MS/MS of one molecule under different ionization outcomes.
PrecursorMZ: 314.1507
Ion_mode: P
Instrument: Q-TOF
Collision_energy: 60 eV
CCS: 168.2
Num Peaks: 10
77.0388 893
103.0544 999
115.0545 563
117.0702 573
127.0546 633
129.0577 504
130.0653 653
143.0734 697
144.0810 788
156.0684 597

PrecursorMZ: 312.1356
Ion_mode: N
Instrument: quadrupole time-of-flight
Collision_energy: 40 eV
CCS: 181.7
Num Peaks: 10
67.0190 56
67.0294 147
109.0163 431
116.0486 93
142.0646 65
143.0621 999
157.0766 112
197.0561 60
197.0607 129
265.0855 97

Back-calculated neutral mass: 313.1434 from 314.1507 as [M+H]+, 313.1429 from 312.1356 as [M-H]-.
- Formula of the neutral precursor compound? C17H19N3O3
- Note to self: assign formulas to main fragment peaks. from the [M+H]+ precursor, 144.0810 C10H10N+; 143.0734 C10H9N+; 130.0653 C9H8N+; 103.0544 C8H7+; 77.0388 C6H5+
- SMILES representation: COC(=O)C1CC1C(=O)NC(C)c1cccc(-n2cccn2)c1
